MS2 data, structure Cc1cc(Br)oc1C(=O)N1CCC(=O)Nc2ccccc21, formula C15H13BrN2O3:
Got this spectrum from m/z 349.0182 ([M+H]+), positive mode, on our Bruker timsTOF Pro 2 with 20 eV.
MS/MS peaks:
145.076|32 [C9H9N2+]; 147.056|3 [C8H7N2O+]; 186.939|100 [C6H4BrO2+]; 189.066|5 [C10H9N2O2+]; 276.998|12 [C12H10BrN2O+]; 307.008|11 [C13H12BrN2O2+]; 349.019|9 [C15H14BrN2O3+]
CCS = 228.4
